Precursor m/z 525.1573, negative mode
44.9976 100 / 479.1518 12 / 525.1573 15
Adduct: [M+HCOO]-
Formula: C22H29ClN4O4S
Fragments: 479.1518 C22H28ClN4O4S-
Name: 1-{[1-(4-CHLOROPHENYL)-3,5-DIMETHYL-1H-PYRAZOL-4-YL]SULFONYL}-N-[(OXOLAN-2-YL)METHYL]PIPERIDINE-4-CARBOXAMIDE
Smiles: Cc1nn(-c2ccc(Cl)cc2)c(C)c1S(=O)(=O)N1CCC(C(=O)NCC2CCCO2)CC1
Instrument: Orbitrap ID-X
Collision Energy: 15% (normalized)
